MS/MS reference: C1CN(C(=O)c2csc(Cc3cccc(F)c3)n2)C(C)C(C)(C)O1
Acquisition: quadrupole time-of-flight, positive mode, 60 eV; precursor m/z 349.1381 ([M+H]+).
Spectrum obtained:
220.0231 : 296
219.0390 : 49
192.0282 : 51
191.0213 : 79
165.0175 : 48
152.0097 : 1000
148.0565 : 51
141.0178 : 38
123.0019 : 46
109.0458 : 373
CCS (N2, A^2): 183.9
